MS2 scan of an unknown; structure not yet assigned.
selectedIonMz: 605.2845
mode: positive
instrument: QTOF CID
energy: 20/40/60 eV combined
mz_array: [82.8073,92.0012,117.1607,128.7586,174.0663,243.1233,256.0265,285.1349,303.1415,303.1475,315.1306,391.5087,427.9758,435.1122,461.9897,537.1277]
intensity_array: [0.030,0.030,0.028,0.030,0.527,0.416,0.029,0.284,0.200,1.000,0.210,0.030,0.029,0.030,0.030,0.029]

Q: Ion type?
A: [2M+H]+
Q: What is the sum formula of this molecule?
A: C15H18N4O3
Q: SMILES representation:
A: Cn1ncc(C(=O)N2CCCC2CC(=O)O)c1-n1cccc1
